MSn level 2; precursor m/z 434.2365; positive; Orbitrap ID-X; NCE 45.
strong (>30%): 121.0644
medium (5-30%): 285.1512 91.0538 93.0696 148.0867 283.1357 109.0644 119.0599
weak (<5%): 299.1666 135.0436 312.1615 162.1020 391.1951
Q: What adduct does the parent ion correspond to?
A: [M+H]+
Q: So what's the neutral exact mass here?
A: 433.2278
Q: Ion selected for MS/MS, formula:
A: C25H29FN5O+
Q: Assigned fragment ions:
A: 285.1512 C16H18FN4+; 283.1357 C16H16FN4+
Q: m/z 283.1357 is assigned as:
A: C16H16FN4+
Q: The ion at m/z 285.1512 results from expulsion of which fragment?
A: C9H11NO
Q: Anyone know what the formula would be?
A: C25H28FN5O
Q: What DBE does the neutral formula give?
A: 14
Q: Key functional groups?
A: methoxy; tertiary amine; aniline nitrogen; benzene ring; piperazine; pyrimidine; aryl fluoride
Q: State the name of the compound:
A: 1-(2-FLUOROPHENYL)-4-{6-[(2-METHOXYPHENYL)METHYL]-5H,6H,7H,8H-PYRIDO[4,3-D]PYRIMIDIN-2-YL}PIPERAZINE
Q: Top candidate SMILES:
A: COc1ccccc1CN1CCc2nc(N3CCN(c4ccccc4F)CC3)ncc2C1
